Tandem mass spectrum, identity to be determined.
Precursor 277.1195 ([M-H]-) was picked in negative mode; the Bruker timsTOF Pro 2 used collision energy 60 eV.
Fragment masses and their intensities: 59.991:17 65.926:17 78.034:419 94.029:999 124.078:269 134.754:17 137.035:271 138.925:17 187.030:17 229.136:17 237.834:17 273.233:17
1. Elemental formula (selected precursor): C14H17N2O4-
2. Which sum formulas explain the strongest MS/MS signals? 137.035 C6H5N2O2-, 124.078 C7H10NO-, 94.029 C5H4NO-, 78.034 C5H4N-
3. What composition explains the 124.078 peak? C7H10NO-
4. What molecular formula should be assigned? C14H18N2O4
5. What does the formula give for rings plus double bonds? 7
6. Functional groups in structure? carboxylic acid, amide, methoxy, pyridine
7. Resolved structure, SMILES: COc1ncccc1C(=O)NC1CCC(C(=O)O)CC1
